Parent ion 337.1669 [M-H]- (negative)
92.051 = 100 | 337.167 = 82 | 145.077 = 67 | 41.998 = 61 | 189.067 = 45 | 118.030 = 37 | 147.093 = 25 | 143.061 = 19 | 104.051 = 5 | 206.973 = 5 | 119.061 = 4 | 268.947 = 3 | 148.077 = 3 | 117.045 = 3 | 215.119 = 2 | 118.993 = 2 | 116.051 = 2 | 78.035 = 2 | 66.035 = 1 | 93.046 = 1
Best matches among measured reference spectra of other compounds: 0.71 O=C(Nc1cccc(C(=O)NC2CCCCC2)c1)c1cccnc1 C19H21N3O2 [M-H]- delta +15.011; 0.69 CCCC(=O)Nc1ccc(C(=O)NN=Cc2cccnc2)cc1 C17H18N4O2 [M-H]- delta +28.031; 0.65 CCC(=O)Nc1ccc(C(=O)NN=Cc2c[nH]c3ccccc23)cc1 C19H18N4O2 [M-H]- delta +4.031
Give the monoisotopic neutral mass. 338.1743
Elemental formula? C19H22N4O2
Which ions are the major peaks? 189.067 C10H9N2O2-, 145.077 C9H9N2-, 118.030 C7H4NO-, 92.051 C6H6N-, 41.998 CNO-
Unsaturation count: 11
Output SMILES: CCNC(=O)c1ccc(NC(=O)N2CCCC2c2cccnc2)cc1
Which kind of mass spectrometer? Orbitrap ID-X, MSn scans merged into one pseudo-MS2
Energy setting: stepped or merged NCE 20/30/40/60
